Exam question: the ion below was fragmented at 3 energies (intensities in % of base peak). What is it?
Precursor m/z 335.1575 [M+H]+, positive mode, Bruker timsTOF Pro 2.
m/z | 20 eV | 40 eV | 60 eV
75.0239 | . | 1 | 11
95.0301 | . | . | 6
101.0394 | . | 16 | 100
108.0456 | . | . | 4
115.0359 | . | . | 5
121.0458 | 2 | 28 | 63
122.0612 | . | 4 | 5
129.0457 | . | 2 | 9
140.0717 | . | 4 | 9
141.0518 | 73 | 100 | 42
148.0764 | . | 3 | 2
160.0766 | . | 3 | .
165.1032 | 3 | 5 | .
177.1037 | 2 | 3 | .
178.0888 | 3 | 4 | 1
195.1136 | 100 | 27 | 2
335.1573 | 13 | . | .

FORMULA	C18H20F2N2O2
SMILES	COc1ccc(C2OCCC2NC(C)c2ccc(F)cc2F)cn1
